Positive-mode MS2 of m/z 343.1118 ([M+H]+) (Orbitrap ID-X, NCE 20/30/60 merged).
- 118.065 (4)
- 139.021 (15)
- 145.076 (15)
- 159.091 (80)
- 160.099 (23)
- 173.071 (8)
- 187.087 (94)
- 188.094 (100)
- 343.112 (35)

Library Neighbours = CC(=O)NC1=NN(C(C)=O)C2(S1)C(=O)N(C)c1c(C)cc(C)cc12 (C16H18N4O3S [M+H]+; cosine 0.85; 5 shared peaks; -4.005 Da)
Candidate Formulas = C14H21ClF2O5 (-0.1 ppm), C18H18N2O3S (+2.1 ppm), C15H17ClF2N4O (-4.0 ppm), C14H22F3O2PS (+4.4 ppm), C9H23N6O2PS2 (-4.8 ppm); 43 CHNOPSFCl formulas within 5 ppm
Formula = C18H18N2O3S
Fragments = 188.094 C11H12N2O+, 187.087 C11H11N2O+, 173.071 C10H9N2O+, 160.099 C10H12N2+, 159.091 C10H11N2+, 145.076 C9H9N2+, 139.021 C7H7OS+
Rdbe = 11
Groups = sulfone, benzene ring
Smiles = Cc1ccc(S(=O)(=O)Cc2nc3cc(C)c(C)cc3[nH]c2=O)cc1
